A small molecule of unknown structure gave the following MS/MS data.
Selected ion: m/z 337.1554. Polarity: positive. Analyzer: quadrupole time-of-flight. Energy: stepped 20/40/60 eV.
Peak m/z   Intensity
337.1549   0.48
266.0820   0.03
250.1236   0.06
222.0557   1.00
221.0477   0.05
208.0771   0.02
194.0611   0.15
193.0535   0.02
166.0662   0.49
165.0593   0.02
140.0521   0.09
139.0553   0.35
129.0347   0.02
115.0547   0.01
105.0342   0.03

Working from [M+H]+: M = 337.1554 - 1.0073 = 336.1481 Da.
Accurate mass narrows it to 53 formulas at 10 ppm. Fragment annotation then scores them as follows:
C20H20N2O3 +2.2 ppm, 96%
C10H18F2N8O3 +3.4 ppm, 96%
C14H21N6O2P +5.2 ppm, 91%
C13H17FN8O2 +6.8 ppm, 92%
Coverage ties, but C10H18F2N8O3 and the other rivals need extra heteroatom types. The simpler C20H20N2O3 is right (+2.2 ppm; RDBE 12).
Subformula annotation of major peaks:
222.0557 C14H8NO2+, loss of C6H13NO
221.0477 C14H7NO2+, loss of C6H14NO
194.0611 C13H8NO+, loss of C7H13NO2
166.0662 C12H8N+, loss of C8H13NO3
Substructure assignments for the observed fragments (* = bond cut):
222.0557 *C(=O)c1ccc2noc(-c3ccccc3)c2c1
221.0477 *C(=O)c1ccc2noc(-c3ccccc3)c2c1
194.0611 *c1ccc2noc(-c3ccccc3)c2c1
Everything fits 5-(2,2-dimethylmorpholine-4-carbonyl)-3-phenyl-2,1-benzoxazole, C20H20N2O3, SMILES CC1(C)CN(C(=O)c2ccc3noc(-c4ccccc4)c3c2)CCO1.
